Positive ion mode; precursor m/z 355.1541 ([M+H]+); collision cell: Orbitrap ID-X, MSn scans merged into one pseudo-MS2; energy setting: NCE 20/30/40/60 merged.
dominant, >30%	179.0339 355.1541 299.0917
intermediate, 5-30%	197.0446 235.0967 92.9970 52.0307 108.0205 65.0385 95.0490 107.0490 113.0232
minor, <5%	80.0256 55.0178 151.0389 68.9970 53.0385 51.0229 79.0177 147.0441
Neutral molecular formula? C21H22O5. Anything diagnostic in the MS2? 107.0490 = hydroxybenzyl. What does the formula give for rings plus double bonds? 11. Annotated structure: COc1cc(O)c(CC=C(C)C)c2c1C(=O)CC(c1ccc(O)cc1)O2. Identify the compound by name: Isoxanthohumol(Sophora).
